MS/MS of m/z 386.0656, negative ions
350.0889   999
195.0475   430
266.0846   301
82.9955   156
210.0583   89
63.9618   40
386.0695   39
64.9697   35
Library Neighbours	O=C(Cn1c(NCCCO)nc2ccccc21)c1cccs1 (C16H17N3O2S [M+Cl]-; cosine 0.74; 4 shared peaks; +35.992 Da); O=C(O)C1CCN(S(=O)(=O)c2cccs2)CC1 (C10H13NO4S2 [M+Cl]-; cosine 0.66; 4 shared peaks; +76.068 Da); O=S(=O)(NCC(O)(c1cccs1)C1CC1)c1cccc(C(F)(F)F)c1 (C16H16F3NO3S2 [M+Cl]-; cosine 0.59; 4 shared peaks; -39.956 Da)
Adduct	[M+Cl]-
Neutral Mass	351.0963
Candidate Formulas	C14H17ClF3N3O2 (+0.2 ppm), C17H21NO3S2 (-0.2 ppm), C11H22N5O2PS2 (+2.7 ppm), C10H15F6N5S (+2.7 ppm), C10H10F5N9 (-4.9 ppm); 46 CHNOPSFCl formulas within 5 ppm
Formula	C17H21NO3S2
Fragments	350.0889 C17H20NO3S2-, 266.0846 C13H16NO3S-, 210.0583 C10H12NO2S-, 195.0475 C10H11O2S-, 82.9955 C4H3S-, 64.9697 HO2S-, 63.9618 O2S-
Smiles	C1CCc2ccc(S(=O)(=O)NCC(C)(O)c3cccs3)cc2C1
Instrument	Orbitrap ID-X
Collision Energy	NCE 15/20/60 merged
